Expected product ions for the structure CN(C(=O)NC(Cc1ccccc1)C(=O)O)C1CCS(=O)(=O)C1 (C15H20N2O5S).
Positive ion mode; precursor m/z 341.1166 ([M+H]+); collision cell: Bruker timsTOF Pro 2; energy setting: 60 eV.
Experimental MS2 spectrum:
>30%: 70.066 [C4H8N+] / 128.050 [C9H6N+] / 150.059 [C5H12NO2S+] / 119.017 [C4H7O2S+]
5-30%: 103.055 [C8H7+] / 120.081 [C8H10N+] / 146.060 [C9H8NO+] / 77.040 [C6H5+]
